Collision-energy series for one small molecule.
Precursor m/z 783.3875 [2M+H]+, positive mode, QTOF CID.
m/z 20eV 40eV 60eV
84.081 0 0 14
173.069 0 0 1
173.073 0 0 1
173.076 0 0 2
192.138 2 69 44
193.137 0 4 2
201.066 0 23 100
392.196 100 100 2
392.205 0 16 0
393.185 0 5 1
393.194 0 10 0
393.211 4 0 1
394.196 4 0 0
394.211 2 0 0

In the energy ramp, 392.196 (C23H26N3O3+) starts as the base peak and 201.066 (C11H9N2O2+) ends as it.
formula	C23H25N3O3
smiles	Cc1ccc(OC2CCN(C(=O)CCc3nc4ccccc4c(=O)[nH]3)CC2)cc1
name	2-{3-[4-(4-methylphenoxy)piperidin-1-yl]-3-oxopropyl}-3,4-dihydroquinazolin-4-one
